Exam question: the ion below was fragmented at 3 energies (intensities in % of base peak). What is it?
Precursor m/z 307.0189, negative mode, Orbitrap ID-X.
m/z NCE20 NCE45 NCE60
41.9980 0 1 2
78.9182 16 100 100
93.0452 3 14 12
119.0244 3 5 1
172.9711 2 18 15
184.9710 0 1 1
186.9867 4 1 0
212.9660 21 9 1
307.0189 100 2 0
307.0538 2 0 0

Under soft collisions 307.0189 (C12H12BrN4O-) leads; under hard collisions 78.9182 (Br-) leads.
Selected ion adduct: [M-H]-. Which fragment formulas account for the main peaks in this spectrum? 212.9660 C7H6BrN2O-; 172.9711 C5H6BrN2-; 93.0452 C5H5N2-; 78.9182 Br-. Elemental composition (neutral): C12H13BrN4O. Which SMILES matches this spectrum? Cc1nn(CC(=O)Nc2cccnc2)c(C)c1Br.
